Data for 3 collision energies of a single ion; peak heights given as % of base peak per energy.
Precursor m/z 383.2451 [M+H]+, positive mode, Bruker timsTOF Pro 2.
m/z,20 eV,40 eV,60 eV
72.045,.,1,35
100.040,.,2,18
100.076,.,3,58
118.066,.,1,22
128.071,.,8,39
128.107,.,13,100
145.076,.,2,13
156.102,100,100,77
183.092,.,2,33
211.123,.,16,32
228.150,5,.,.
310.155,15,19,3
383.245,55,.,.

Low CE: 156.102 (C8H14NO2+) most intense. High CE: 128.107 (C7H14NO+) most intense.
Assign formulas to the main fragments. 310.155 C18H20N3O2+; 211.123 C14H15N2+; 183.092 C12H11N2+; 156.102 C8H14NO2+; 145.076 C9H9N2+; 128.107 C7H14NO+; 128.071 C6H10NO2+; 118.066 C8H8N+. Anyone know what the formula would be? C22H30N4O2. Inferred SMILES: CCN(CC)C(=O)CCC(=O)N1CCCCC1c1nc(-c2ccccc2)c[nH]1.
